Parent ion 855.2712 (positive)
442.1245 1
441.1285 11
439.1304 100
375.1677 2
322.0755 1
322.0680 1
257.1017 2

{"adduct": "[2M+Na]+", "formula": "C21H24N2O5S", "rdbe": "11", "smiles": "CC(C)(C)NC(=O)COC(=O)c1cccc(S(=O)(=O)N2CCc3ccccc32)c1", "instrument": "Bruker timsTOF Pro 2", "collision_energy": "20/40/60 eV combined", "ccs": "283.3"}
